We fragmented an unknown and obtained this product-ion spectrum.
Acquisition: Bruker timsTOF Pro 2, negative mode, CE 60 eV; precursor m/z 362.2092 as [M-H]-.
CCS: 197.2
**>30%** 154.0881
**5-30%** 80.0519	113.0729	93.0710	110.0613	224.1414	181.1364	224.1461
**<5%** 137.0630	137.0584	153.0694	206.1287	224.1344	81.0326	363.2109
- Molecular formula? C19H29N3O4
- What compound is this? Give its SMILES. O=C(NC1C2CCC(C2)C1C(=O)O)C1CCN(C(=O)N2CCCC2)CC1
